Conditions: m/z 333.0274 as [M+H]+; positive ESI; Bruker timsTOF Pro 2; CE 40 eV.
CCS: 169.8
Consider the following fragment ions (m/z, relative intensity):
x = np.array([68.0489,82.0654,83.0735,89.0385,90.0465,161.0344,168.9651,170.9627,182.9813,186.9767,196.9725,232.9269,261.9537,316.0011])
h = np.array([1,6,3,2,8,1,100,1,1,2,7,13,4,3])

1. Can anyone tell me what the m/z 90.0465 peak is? C7H6+
2. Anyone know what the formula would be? C12H17BrN2O2S
3. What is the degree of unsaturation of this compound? 5
4. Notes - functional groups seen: primary amine, sulfonamide, benzene ring, pyrrolidine, aryl bromide
5. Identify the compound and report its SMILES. Cc1ccc(Br)cc1S(=O)(=O)N1CCC(CN)C1
